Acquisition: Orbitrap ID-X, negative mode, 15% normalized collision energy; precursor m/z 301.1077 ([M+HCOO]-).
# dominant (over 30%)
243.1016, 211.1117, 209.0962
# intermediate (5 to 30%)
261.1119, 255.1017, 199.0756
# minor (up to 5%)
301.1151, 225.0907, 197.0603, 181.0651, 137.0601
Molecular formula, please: C16H16O3. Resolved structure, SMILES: CC(C(=O)O)c1cccc(C(O)c2ccccc2)c1.
